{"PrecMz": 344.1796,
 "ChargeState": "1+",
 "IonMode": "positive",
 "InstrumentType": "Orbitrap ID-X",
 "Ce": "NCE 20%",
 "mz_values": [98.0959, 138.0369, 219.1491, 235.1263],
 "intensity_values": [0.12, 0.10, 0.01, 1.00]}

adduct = [M+H]+
neutral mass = 343.1718
formula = C19H25N3OS
fragments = 235.1263 C13H19N2S+; 138.0369 C7H8NS+; 98.0959 C6H12N+
smiles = Cc1cccnc1OCC1CCN(Cc2nc3c(s2)CCC3)CC1
